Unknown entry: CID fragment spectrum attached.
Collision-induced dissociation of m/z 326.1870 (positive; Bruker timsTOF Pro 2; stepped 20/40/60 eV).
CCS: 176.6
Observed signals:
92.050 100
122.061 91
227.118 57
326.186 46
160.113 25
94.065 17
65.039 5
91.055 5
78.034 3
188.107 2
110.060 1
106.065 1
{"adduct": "[M+H]+", "precursor_ion": "C19H24N3O2+", "fragments": "227.118 C14H15N2O+, 160.113 C11H14N+, 122.061 C7H8NO+, 94.065 C6H8N+, 92.050 C6H6N+", "formula": "C19H23N3O2", "smiles": "COc1ncccc1CNC(C(=O)N1CCCC1)c1ccccc1"}
